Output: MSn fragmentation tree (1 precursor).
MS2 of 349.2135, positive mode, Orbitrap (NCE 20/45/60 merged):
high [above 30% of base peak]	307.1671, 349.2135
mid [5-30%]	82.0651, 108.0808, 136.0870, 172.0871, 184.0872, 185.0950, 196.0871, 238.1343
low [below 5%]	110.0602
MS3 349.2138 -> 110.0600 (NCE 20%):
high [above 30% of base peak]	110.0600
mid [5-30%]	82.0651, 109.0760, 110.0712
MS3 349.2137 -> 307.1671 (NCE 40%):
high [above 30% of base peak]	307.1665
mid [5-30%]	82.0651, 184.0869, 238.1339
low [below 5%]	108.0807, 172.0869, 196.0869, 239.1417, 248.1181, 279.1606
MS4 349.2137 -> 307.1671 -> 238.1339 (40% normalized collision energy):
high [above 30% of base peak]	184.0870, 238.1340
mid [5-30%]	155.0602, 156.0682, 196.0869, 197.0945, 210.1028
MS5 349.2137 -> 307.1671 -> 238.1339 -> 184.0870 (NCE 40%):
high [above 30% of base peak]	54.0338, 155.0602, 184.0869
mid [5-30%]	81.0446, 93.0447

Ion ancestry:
C20H25N6+ -(C3H6)-> C17H19N6+ -(C2H3N3)-> C15H16N3+ -(C4H6)-> C11H10N3+
Adduct: [M+H]+
Formula: C20H24N6
Smiles: C1CC(c2nncn2C(C)C)CCN1c1ccnc(-c2ccccc2)n1
